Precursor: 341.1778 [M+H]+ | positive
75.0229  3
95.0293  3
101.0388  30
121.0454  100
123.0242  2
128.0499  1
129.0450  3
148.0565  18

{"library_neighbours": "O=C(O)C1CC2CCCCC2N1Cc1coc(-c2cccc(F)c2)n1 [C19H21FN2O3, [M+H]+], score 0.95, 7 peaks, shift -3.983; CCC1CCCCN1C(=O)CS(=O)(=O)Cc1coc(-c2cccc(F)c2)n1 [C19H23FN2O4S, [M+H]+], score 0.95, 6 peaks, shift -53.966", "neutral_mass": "340.1699", "formula": "C19H21FN4O", "fragments": "148.0565 C9H7FN+", "smiles": "Cc1cnn(CC2CCCN2Cc2coc(-c3cccc(F)c3)n2)c1", "instrument": "Bruker timsTOF Pro 2", "collision_energy": "60 eV", "ccs": "182.1"}
